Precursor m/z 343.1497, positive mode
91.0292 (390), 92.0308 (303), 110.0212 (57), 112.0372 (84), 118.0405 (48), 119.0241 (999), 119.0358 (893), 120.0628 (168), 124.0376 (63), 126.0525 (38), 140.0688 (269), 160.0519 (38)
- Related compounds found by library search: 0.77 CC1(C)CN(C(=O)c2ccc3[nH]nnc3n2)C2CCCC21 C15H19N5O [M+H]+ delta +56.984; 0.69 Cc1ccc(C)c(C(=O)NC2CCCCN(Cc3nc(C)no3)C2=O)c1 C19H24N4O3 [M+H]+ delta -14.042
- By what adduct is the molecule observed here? [M+H]+
- Formulas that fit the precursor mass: C14H17F3N6O (+2.4 ppm), C16H23FN2O3S (+3.2 ppm), C24H22S (-5.3 ppm), C11H18N8O5 (+7.0 ppm), C10H24Cl2N8O (-7.6 ppm); 62 CHNOPSFCl formulas within 10 ppm
- MolecularFormula: C14H17F3N6O
- What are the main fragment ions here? 140.0688 C5H9F3N+; 126.0525 C4H7F3N+; 124.0376 C4H5F3N+; 120.0628 C5H8F2N+; 119.0358 C5H3N4+; 112.0372 C3H5F3N+; 110.0212 C3H3F3N+; 92.0308 C3H4F2N+
- Structure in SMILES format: FC(F)(F)CN1C(C)CN(C(=O)c2ccc3[nH]nnc3n2)CC1C
- Instrument: Bruker timsTOF Pro 2
- Collision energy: 60 eV
- Collision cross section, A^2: 170.1
